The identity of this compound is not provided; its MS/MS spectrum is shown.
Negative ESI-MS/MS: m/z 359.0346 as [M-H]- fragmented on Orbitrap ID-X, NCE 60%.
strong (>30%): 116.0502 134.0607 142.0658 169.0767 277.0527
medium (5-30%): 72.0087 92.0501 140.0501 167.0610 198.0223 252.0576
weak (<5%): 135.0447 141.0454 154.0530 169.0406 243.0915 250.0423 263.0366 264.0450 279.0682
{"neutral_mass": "360.0432", "precursor_ion": "C18H13Cl2N2O2-", "fragments": "277.0527 C17H10ClN2-; 169.0767 C11H9N2-; 167.0610 C11H7N2-; 142.0658 C10H8N-; 116.0502 C8H6N-", "formula": "C18H14Cl2N2O2", "rdbe": "12", "class": "Harmala alkaloids", "groups": "carboxylic acid; secondary amine; benzene ring; indole; aryl chloride", "smiles": "O=C(O)C1Cc2c([nH]c3ccccc23)C(c2ccc(Cl)cc2Cl)N1", "name": "GNF-Pf-4188"}
